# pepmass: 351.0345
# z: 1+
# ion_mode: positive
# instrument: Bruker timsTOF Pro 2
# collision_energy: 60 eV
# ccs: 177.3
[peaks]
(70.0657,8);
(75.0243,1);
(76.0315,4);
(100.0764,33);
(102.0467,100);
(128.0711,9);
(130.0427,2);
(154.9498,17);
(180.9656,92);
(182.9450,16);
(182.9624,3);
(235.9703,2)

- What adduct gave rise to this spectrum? [M+H]+
- Major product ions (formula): 154.9498 C6H4Br+; 128.0711 C6H10NO2+; 100.0764 C5H10NO+; 76.0315 C6H4+; 70.0657 C4H8N+
- Composition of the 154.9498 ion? C6H4Br+
- To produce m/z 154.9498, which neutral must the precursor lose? C9H12N2O3
- Hallmark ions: 70.0657 = pyrrolinium (proline/pyrrolidine immonium)
- Write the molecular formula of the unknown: C15H15BrN2O3
- Propose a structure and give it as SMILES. O=C(O)C1CCCN1Cc1ncc(-c2cccc(Br)c2)o1
